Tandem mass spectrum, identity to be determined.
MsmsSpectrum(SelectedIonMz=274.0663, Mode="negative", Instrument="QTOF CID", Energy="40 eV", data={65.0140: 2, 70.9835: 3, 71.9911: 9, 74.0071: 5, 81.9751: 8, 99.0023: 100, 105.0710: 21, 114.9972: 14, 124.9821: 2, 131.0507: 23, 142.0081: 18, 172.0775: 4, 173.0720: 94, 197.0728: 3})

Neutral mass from [M-H]-: 274.0663 + 1.0073 = 275.0736 Da.
Note: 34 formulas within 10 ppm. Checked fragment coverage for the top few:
C10H14FN3O3S -1.5 ppm, 100%
C13H13N3O2S +2.6 ppm, 100%
C8H14ClN7S +5.8 ppm, 100%
C8H13F4N3OS +7.4 ppm, 99%
Explained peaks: C13H13N3O2S ties C8H14ClN7S. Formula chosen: C13H13N3O2S (+2.6 ppm, RDBE 9).
Assigned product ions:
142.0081 C4H4N3OS-, loss of C9H8O
131.0507 C9H7O-, loss of C4H5N3OS
105.0710 C8H9-, loss of C5H3N3O2S
99.0023 C3H3N2S-, loss of C10H9NO2
81.9751 C3NS-, loss of C10H12N2O2
Answer: C13H13N3O2S, Cc1ccccc1CC(=O)Nc1nc(C(N)=O)cs1
